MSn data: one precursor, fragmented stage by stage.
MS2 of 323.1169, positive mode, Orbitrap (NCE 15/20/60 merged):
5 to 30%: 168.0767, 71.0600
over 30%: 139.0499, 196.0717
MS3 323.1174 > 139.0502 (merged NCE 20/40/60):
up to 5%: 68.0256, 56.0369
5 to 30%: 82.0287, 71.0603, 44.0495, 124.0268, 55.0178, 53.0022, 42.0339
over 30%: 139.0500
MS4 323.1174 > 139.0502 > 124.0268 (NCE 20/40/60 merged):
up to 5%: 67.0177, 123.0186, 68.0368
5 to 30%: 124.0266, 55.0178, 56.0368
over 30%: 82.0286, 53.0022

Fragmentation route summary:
C14H19N4O3S+ -(C8H12N2OS)-> C6H7N2O2+ -(CH3)-> C5H4N2O2+
- Name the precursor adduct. [M+H]+
- Which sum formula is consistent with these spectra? C14H18N4O3S
- What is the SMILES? COc1nn(C)cc1C(=O)NCC(=O)NCCc1cccs1
